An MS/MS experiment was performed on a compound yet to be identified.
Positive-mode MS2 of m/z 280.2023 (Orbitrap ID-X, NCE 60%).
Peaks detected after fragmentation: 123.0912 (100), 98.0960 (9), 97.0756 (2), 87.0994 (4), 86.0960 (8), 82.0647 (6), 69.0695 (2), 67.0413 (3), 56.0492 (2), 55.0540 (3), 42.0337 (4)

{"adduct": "[M+H]+", "neutral_mass": "279.1947", "precursor_ion": "C15H26N3O2+", "fragments": "123.0912 C7H11N2+, 98.0960 C6H12N+, 86.0960 C5H12N+", "formula": "C15H25N3O2", "rdbe": "5", "smiles": "CCC1CN(C(=O)CC(C)c2c(C)n[nH]c2C)CC1O", "name": "3-(3,5-dimethyl-1H-pyrazol-4-yl)-1-(3-ethyl-4-hydroxypyrrolidin-1-yl)butan-1-one"}
